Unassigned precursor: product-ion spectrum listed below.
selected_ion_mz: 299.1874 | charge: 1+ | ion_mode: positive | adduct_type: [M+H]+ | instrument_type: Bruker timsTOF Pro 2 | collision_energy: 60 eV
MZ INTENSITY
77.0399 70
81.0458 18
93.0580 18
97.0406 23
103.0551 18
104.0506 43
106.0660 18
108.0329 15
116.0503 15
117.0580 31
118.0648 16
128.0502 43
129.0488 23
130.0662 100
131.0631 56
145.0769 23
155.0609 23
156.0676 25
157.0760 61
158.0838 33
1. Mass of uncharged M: 298.1794
2. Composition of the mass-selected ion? C17H23N4O+
3. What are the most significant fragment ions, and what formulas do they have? 157.0760 C10H9N2+, 128.0502 C9H6N+, 77.0399 C6H5+
4. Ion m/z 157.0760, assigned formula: C10H9N2+
5. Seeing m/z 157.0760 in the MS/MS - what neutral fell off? C7H14N2O
6. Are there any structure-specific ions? 77.0399 = phenyl
7. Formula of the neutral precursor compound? C17H22N4O
8. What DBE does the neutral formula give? 9
9. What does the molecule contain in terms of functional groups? urea, benzene ring, pyrazole
10. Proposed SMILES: c1(C)nn(-c2ccccc2)cc1NC(=O)NC1(CC)CCC1
